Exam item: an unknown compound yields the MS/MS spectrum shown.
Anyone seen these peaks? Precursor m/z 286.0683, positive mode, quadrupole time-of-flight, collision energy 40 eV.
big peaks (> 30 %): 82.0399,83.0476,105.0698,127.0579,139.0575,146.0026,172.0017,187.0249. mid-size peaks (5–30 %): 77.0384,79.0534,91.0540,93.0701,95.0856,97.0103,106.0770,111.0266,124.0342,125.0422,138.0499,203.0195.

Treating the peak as [M+H]+ leaves a neutral of 286.0683 - 1.0073 = 285.0610 Da.
Exam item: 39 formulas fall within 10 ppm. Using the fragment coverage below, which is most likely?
C11H15N3O2S2 +1.6 ppm, 100%
C6H10F3N7OS -3.3 ppm, 99%
C8H13F2N3O4S +5.4 ppm, 90%
Formula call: C11H15N3O2S2 | +1.6 ppm | RDBE 6
So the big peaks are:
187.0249 C8H11OS2+, loss of C3H5N3O
146.0026 C3H4N3O2S+, loss of C8H12S
139.0575 C8H11S+, loss of C3H5N3O2S
127.0579 C7H11S+, loss of C4H5N3O2S
82.0399 C3H4N3+, loss of C8H12O2S2
Cleaved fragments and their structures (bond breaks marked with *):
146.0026 *S(=O)(=O)Nc1cn[nH]c1
139.0575 *c1ccc(C(C)(C)C)s1
82.0399 *Nc1cn[nH]c1
Identified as CC(C)(C)c1ccc(S(=O)(=O)Nc2cn[nH]c2)s1 (molecular formula C11H15N3O2S2).
